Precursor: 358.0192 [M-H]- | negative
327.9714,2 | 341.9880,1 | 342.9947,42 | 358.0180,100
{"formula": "C16H14BrN3O2", "neutral_losses": "CH3 (a methyl radical) to 342.9947", "class": "Organoheterocyclic compounds > Diazanaphthalenes > Benzodiazines", "smiles": "COc1cc2ncnc(Nc3cccc(Br)c3)c2cc1OC", "instrument": "Orbitrap ID-X", "collision_energy": "NCE 20%"}
